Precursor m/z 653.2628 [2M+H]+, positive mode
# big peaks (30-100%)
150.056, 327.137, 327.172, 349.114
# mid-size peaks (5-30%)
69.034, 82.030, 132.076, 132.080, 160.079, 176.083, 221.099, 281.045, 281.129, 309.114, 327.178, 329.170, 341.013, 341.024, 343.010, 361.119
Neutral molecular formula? C18H18N2O4
Which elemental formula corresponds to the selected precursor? C36H37N4O8+
Enter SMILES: Cc1noc(C2CC2)c1C(=O)N1Cc2ccccc2C(C(=O)O)C1
MS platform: Bruker timsTOF Pro 2
Which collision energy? 40 eV
Collision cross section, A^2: 235.3
